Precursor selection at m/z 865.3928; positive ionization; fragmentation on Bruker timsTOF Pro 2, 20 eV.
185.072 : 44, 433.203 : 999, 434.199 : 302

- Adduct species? [2M+H]+
- Neutral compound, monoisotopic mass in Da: 432.1944
- Which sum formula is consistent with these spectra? C20H28N6O3S
- For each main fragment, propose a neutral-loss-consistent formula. 185.072 C11H9N2O+
- What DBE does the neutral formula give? 10
- What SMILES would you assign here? Cc1cnn(-c2ccc(C(=O)N3CCN(S(=O)(=O)N4CCN(C)CC4)CC3)cc2)c1
